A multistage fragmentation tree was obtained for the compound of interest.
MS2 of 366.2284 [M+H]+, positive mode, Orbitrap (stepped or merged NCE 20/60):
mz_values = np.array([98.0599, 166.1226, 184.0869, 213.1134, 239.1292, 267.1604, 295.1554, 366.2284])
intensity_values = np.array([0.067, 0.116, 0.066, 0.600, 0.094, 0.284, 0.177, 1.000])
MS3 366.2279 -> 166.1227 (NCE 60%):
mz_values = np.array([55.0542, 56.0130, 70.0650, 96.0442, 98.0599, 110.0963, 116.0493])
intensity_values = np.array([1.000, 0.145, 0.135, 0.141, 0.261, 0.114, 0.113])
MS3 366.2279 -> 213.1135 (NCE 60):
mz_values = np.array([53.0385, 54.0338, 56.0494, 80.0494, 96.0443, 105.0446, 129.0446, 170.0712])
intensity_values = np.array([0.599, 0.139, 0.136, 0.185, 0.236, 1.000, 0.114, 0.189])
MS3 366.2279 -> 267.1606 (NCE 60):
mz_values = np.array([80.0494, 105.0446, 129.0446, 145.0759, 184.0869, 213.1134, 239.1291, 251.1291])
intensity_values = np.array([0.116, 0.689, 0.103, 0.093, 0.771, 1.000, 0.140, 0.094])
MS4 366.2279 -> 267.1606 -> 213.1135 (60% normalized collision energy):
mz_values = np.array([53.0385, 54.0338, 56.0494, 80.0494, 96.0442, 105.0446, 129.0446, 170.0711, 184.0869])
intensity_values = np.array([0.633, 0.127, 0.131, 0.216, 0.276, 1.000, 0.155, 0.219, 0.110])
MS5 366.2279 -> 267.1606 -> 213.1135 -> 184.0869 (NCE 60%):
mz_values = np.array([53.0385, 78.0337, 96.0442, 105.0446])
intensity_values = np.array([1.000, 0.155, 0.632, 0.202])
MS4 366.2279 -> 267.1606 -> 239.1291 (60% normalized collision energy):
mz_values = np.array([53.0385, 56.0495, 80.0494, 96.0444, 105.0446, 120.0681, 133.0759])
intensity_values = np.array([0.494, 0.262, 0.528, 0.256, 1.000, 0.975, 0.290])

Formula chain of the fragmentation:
C21H28N5O+ -(C11H12N4)-> C10H16NO+
C21H28N5O+ -(C9H15NO)-> C12H13N4+
C21H28N5O+ -(C5H9NO)-> C16H19N4+ -(C4H6)-> C12H13N4+ -(CH3N)-> C11H10N3+
C21H28N5O+ -(C5H9NO)-> C16H19N4+ -(C2H4)-> C14H15N4+
Q: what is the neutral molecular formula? C21H27N5O
Structure, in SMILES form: CCc1cc(N2CCC(C(=O)N3CCCC3)CC2)nc(-c2ccccn2)n1
